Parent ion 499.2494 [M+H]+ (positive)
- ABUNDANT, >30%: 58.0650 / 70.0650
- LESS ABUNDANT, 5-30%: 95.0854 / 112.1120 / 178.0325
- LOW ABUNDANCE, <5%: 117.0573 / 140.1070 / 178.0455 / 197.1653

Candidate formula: C25H34N6O3S. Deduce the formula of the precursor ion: C25H35N6O3S+. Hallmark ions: 70.0650 = pyrrolinium (proline/pyrrolidine immonium). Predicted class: Amino acids, peptides, and analogues. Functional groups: amide, secondary amine, benzene ring, pyrrolidine. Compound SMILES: C1CCCCC1C(NC(=O)C(C)NC)C(=O)N1CCCC1C(=O)Nc1snnc1-c1ccccc1. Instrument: Orbitrap ID-X. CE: NCE 60%.
